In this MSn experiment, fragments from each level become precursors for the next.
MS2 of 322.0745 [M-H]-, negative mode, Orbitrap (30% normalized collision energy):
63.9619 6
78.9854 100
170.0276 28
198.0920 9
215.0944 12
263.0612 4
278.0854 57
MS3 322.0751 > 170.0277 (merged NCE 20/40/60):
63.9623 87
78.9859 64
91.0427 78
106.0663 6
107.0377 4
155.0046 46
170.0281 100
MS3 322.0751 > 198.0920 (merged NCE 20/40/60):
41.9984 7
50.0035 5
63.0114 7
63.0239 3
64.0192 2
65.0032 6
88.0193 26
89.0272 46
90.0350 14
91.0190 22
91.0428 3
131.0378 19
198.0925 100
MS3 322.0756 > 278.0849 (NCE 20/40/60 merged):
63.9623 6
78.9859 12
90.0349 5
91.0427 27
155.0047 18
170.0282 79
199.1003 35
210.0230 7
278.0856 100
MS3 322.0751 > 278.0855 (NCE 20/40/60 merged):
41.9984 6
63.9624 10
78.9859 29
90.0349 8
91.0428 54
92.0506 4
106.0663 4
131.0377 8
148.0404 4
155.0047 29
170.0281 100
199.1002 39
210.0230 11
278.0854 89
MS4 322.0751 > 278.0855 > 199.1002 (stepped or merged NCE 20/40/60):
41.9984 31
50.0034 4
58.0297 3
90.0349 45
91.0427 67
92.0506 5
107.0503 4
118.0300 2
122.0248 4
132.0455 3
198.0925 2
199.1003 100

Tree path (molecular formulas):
C15H16NO5S- -(C8H8O3)-> C7H8NO2S-
C15H16NO5S- -(C2H4O4S)-> C13H12NO-
C15H16NO5S- -(CO2)-> C14H16NO3S- -(CH3O2S)-> C13H13NO-
{"formula": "C15H17NO5S", "smiles": "CS(=O)(=O)c1cc(NC(=O)CC2C=CCC2)cc(C(=O)O)c1"}
